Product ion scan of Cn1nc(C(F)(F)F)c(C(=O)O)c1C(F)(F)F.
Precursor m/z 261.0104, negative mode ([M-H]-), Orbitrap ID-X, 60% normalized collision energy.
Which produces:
68.995:3 <CF3-> | 92.995:8 | 102.016:5 | 107.005:4 | 108.990:4 | 122.022:2 | 149.997:8 | 154.992:7 | 173.990:100 | 177.007:31 <C6HF4N2-> | 197.014:11 <C6H2F5N2-> | 201.996:4 <C5F6N2-> | 217.020:6 <C6H3F6N2->
